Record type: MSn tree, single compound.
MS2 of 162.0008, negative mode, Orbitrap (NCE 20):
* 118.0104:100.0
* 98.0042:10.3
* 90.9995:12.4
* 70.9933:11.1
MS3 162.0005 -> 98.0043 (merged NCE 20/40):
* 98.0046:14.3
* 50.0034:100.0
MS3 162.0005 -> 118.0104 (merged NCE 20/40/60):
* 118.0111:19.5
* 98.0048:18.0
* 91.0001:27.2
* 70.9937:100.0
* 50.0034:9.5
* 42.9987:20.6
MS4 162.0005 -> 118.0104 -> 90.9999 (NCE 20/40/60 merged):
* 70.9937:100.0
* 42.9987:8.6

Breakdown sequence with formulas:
C5H2F2NO3- -(CHFO2)-> C4HFNO-
C5H2F2NO3- -(CO2)-> C4H2F2NO- -(CHN)-> C3HF2O-
{"adduct": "[M-H]-", "formula": "C5H3F2NO3", "smiles": "O=C(O)c1ocnc1C(F)F"}
